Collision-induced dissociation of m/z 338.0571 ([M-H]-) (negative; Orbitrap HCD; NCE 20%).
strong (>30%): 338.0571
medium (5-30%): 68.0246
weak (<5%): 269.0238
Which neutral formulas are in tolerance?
C14H23Cl2NS2 (-1.5 ppm), C14H14ClF4NO2 (-1.6 ppm), C14H15Cl2N5O (-2.9 ppm), C9H12ClF2N7O3 (-4.3 ppm); 52 CHNOPSFCl formulas within 5 ppm
Give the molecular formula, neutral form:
C14H15Cl2N5O
Assign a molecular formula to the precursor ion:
C14H14Cl2N5O-
What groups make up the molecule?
amide, tertiary amine, benzene ring, pyrrolidine, aryl chloride
Report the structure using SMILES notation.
O=C(CN1CCC(n2ccnn2)C1)Nc1ccc(Cl)cc1Cl
